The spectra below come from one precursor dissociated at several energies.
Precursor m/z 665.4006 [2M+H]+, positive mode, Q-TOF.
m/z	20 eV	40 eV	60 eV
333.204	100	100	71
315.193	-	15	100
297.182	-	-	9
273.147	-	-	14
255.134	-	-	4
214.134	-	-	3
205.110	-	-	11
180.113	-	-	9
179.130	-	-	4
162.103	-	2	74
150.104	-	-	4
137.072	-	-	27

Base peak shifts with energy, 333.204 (C16H25N6O2+) first, then 315.193 (C16H23N6O+) at the top of the ramp.
fragments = 333.204 C16H25N6O2+; 315.193 C16H23N6O+; 273.147 C13H17N6O+; 205.110 C10H13N4O+; 162.103 C9H12N3+; 137.072 C7H9N2O+
formula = C16H24N6O2
smiles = CCCn1nccc1C(=O)NCC1CC(c2nncn2C)CC1O
